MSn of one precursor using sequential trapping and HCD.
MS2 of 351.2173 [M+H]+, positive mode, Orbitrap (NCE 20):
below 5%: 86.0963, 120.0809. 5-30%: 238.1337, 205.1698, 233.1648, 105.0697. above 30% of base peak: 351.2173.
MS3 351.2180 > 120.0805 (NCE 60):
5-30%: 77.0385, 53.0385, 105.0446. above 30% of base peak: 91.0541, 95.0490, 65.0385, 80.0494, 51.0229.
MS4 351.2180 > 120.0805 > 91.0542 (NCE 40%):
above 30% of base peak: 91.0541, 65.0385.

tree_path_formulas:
C21H27N4O+ -(C13H17N3O)-> C8H10N+ -(CH3N)-> C7H7+
{"formula": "C21H26N4O", "smiles": "CC(C)(C)C(N)C(=O)NCc1cccc(Cn2cnc3ccccc32)c1"}
